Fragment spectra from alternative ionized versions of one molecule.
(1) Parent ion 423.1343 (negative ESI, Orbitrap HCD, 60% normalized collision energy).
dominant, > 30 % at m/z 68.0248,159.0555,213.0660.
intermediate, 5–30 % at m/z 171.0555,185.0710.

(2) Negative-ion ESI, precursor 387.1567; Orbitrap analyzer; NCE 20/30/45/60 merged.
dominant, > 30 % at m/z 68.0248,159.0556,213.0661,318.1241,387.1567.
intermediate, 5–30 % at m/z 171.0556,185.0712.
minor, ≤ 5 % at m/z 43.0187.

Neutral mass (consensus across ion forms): 388.1649 from 423.1343 as [M+Cl]-, 388.1640 from 387.1567 as [M-H]-
1. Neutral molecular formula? C21H20N6O2
2. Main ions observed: from the [M-H]- precursor, 318.1241 C19H16N3O2-; 213.0661 C12H9N2O2-; 185.0712 C11H9N2O-; 159.0556 C9H7N2O-; 68.0248 C2H2N3-
3. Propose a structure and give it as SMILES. O=C(CCCc1nc(=O)c2ccccc2[nH]1)Nc1ccc(Cn2cncn2)cc1
